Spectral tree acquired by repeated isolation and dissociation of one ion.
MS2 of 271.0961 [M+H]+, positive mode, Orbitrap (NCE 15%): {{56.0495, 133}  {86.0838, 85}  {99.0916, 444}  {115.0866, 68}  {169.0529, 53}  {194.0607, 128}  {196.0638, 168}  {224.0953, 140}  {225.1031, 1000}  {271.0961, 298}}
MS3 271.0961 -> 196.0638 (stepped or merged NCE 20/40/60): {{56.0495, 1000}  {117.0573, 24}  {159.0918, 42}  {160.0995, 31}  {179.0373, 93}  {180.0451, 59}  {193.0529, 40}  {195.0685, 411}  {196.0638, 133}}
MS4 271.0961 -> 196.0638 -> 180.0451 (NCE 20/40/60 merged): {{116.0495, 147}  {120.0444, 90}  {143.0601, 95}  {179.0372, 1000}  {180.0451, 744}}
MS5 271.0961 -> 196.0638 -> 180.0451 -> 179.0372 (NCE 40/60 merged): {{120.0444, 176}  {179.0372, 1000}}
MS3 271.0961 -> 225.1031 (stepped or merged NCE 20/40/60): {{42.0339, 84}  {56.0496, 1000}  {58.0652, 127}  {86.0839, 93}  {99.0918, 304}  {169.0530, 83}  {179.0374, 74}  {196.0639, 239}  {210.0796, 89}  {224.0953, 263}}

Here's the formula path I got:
C11H16ClN4O2+ -(C2H5NO2)-> C9H11ClN3+ -(H2N)-> C9H9ClN2+ -(H)-> C9H8ClN2+
C11H16ClN4O2+ -(NO2)-> C11H16ClN3+
{"formula": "C11H15ClN4O2", "class": "Pyridines and derivatives / Halopyridines", "name": "Nitenpyram", "smiles": "CCN(Cc1ccc(Cl)nc1)C(=C[N+](=O)[O-])NC"}
